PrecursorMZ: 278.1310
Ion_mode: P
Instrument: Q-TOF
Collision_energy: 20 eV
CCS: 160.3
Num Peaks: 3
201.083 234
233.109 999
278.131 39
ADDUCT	[M+H]+
FORMULA	C14H16FN3O2
FRAGMENTS	233.109 C13H14FN2O+, 201.083 C12H10FN2+
NEUTRAL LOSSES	CH3NO (formamide (or NH3 + CO)) to 233.109
SMILES	COC1CC(C(N)=O)N(Cc2cc(F)ccc2C#N)C1
